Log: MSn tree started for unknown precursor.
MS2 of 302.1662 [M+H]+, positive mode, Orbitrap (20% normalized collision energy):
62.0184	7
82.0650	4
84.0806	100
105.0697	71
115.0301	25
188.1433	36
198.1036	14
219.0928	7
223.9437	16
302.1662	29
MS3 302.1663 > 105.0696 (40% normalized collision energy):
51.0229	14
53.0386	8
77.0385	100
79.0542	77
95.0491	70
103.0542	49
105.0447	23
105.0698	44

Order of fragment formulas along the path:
C17H21FN3O+ -(C9H12FN3O)-> C8H9+
Which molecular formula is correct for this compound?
C17H20FN3O
Putative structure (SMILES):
CC(c1ccccc1)N1CCC(Oc2ncc(F)cn2)CC1
